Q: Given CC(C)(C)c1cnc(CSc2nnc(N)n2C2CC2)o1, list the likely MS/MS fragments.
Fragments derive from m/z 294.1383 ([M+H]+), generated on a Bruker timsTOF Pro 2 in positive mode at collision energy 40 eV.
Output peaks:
68.050 = 8
77.039 = 3
79.055 = 12
80.050 = 5 = C5H6N+
81.058 = 14 = C5H7N+
94.066 = 20 = C6H8N+
96.082 = 100 = C6H10N+
138.092 = 16 = C8H12NO+
